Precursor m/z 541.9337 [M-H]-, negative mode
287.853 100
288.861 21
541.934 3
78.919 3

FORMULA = C22H15Br2N3O4
PRECURSOR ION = C22H14Br2N3O4-
FRAGMENTS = 288.861 C7H3Br2N2O-
CLASS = Benzenoids > Benzene and substituted derivatives > Diphenylethers
GROUPS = amide; phenol; benzene ring; aryl bromide
SMILES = O=C(NCc1ccc(Oc2ccccc2)cc1)c1nc(-c2cc(Br)c(O)c(Br)c2)no1
INSTRUMENT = Orbitrap ID-X
COLLISION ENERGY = NCE 30%
